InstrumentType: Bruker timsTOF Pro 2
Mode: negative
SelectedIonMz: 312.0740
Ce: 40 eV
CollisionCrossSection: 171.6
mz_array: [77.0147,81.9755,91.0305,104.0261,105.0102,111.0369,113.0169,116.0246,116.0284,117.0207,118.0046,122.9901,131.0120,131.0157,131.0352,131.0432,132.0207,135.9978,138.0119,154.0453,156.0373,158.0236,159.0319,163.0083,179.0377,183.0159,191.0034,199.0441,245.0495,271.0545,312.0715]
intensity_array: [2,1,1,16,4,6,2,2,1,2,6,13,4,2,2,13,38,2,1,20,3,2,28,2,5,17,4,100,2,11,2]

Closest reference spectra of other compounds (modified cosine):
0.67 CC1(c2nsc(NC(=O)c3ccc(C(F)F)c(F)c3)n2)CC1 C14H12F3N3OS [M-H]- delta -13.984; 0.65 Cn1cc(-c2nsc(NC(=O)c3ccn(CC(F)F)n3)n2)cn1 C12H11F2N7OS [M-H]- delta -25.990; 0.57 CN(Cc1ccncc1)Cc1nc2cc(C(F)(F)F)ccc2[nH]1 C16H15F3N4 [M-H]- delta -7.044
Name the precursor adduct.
[M-H]-
Which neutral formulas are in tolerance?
C7H16F4N3O4P (-0.6 ppm), C12H13F2N5OS (+1.2 ppm), C13H14F2N3O2P (+6.7 ppm); 50 CHNOPSFCl formulas within 10 ppm
Give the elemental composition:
C12H13F2N5OS
m/z 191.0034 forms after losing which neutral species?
C5H9F2N
Total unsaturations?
8
Identify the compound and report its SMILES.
Cn1ncc(C(=O)Nc2nc(C3(C)CC3)ns2)c1C(F)F
